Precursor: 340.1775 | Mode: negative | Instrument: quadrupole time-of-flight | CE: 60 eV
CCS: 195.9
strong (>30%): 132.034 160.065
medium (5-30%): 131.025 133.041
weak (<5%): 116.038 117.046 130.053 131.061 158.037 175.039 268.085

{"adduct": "[M-H]-", "candidate_formulas": "C18H31NOS2 (+0.2 ppm), C18H23N5O2 (-1.2 ppm), C14H31NO6S (-7.1 ppm); 30 CHNOPSFCl formulas within 10 ppm", "formula": "C18H23N5O2", "smiles": "C(NC(=O)c1ccc2[nH]c(=O)n(CC)c2c1)(c1cnn(C)c1)C(C)C"}
